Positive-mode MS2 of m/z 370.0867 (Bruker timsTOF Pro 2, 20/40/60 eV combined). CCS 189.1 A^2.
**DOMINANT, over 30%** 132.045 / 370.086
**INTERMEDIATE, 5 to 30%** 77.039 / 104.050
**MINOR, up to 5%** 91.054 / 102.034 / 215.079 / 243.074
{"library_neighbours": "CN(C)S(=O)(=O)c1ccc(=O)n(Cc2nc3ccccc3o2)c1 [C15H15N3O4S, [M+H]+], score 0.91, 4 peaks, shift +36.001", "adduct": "[M+H]+", "neutral_mass": "369.0783", "formula": "C18H15N3O4S", "diagnostic_ions": "77.039 = phenyl", "rdbe": "13", "smiles": "CCOC(=O)c1sc2ncn(Cc3nc4ccccc4o3)c(=O)c2c1C"}
